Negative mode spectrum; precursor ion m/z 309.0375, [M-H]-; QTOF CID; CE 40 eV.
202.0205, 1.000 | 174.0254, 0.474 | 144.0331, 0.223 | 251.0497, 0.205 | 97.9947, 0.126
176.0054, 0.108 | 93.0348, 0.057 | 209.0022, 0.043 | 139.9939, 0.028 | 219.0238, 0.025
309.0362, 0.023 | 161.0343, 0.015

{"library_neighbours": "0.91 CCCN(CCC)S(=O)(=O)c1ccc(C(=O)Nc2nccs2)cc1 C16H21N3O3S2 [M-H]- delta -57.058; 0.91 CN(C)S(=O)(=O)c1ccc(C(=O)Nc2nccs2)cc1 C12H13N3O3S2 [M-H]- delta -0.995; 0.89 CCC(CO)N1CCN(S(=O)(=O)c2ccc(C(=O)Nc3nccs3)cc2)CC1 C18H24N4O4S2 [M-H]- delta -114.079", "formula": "C13H14N2O3S2", "smiles": "CC(C)S(=O)(=O)c1ccc(C(=O)Nc2nccs2)cc1"}
